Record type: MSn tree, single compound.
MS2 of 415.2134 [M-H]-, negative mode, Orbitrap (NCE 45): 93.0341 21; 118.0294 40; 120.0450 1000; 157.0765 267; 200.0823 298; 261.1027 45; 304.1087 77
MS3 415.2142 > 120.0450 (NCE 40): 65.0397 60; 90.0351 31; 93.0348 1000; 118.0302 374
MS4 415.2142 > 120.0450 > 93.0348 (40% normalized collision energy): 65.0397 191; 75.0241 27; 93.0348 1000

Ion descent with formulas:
C25H27N4O2- -(C18H21N3O)-> C7H6NO- -(CHN)-> C6H5O-
Q: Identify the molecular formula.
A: C25H28N4O2
Q: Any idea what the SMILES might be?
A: Cc1[nH]c(-c2ccccc2)nc1C(=O)NC1CC2(CCN(C)CC2)Oc2ccccc21
